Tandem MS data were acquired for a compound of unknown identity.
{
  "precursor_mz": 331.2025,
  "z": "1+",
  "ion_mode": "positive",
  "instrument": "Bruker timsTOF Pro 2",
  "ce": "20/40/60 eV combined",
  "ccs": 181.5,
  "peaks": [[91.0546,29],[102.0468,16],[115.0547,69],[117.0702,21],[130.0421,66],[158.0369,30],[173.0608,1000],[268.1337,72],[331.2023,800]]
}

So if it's [M+H]+, the molecule itself is 331.2025 - 1.0073 = 330.1952 Da.
My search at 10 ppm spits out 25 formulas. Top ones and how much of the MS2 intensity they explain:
C14H29F3N2OS -0.1 ppm, 85%
C12H26N8OS +0.6 ppm, 90%
C19H26N2O3 +2.7 ppm, 94%
C14H27ClN6O +5.3 ppm, 86%
The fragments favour C19H26N2O3 (+2.7 ppm; RDBE 8).
Fragment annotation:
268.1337 C17H18NO2+, loss of C2H9NO
173.0608 C11H9O2+, loss of C8H18N2O
130.0421 C9H6O+, loss of C10H21N2O2
115.0547 C9H7+, loss of C10H20N2O3
Fragmentation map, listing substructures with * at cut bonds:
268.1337 *CC1(*)CCCN(C(=O)c2coc3ccc(CC)cc23)C1
173.0608 *C(=O)c1coc2ccc(CC)cc12
130.0421 *Cc1ccc2occ(*)c2c1
The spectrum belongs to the C19H26N2O3 compound CCc1ccc2occ(C(=O)N3CCCC(O)(CN(C)C)C3)c2c1.
